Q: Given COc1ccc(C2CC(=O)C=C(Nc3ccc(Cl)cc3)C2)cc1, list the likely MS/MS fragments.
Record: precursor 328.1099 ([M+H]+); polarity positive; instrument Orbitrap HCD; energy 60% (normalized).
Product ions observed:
dominant: 133.065 [C9H9O+]; 152.026 [C8H7ClN+]; 158.072; 161.060 [C10H9O2+]; 194.037 [C10H9ClNO+] | intermediate: 121.065 [C8H9O+]; 170.073; 220.052 [C12H11ClNO+]
